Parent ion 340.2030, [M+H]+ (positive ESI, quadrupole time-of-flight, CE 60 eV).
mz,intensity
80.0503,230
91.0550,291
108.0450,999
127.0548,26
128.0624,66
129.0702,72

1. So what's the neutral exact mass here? 339.1947
2. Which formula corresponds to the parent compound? C20H25N3O2
3. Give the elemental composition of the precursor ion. C20H26N3O2+
4. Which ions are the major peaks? 108.0450 C6H6NO+, 91.0550 C7H7+, 80.0503 C5H6N+
5. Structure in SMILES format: Cn1cccc1C(=O)N1CCN(C(=O)CCCc2ccccc2)CC1
